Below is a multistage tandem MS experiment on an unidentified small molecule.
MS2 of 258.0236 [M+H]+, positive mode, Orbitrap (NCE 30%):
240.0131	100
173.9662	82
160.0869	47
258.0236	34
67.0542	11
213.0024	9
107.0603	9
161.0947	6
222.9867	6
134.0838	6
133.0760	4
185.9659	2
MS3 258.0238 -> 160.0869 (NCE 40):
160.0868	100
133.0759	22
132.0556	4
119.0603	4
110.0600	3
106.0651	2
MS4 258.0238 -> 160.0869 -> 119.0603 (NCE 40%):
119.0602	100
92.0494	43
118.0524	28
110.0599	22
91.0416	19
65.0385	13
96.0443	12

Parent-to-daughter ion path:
C9H13BrN3O+ -(BrH3O)-> C9H10N3+ -(C2H3N)-> C7H7N2+
Proposed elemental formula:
C9H12BrN3O
Canonical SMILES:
OC1(CNc2ncncc2Br)CCC1
